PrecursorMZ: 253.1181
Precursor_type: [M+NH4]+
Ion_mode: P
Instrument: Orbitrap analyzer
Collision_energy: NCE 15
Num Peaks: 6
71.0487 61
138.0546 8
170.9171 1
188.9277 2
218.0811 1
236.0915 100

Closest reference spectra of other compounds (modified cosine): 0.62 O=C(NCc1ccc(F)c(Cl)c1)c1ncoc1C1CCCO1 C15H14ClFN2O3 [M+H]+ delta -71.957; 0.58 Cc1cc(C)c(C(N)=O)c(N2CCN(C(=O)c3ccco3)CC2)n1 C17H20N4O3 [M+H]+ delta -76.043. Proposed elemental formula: C12H13NO4. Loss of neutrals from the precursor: H3N (ammonia from the adduct) to 236.0915. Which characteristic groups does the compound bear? carboxylic acid; amide; benzene ring. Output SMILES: O=C(Nc1cccc(C(=O)O)c1)C1CCCO1.
